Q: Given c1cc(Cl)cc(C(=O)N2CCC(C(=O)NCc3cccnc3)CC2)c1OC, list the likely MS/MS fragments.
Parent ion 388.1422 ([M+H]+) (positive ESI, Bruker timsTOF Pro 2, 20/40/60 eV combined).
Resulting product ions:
strong (>30%): 169.006 [C8H6ClO2+] 388.143 [C20H23ClN3O3+]
medium (5-30%): 111.000 [C6H4Cl+] 125.987 153.982
Collision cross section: 184.6
